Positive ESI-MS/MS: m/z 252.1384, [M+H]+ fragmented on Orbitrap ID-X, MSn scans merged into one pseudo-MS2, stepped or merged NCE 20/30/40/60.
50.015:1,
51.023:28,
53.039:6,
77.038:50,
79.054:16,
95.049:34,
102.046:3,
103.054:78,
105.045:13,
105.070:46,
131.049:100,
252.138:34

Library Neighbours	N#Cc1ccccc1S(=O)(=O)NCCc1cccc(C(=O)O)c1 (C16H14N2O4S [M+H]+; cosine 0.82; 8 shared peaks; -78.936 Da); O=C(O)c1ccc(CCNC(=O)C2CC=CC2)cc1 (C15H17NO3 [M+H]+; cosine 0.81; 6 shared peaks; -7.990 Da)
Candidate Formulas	C17H17NO (+0.4 ppm), C9H19ClFN5 (-0.7 ppm), C14H18FNO2 (-4.1 ppm); 5 CHNOPSFCl formulas within 5 ppm
Formula	C17H17NO
Diagnostic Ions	77.038 = phenyl
Smiles	O=C(C=Cc1ccccc1)NCCc1ccccc1
Name	N-Phenethylcinnamamide
Reported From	Acmella radicans, Spilanthes radicans, Clausena lansium, Clausena indica, among others
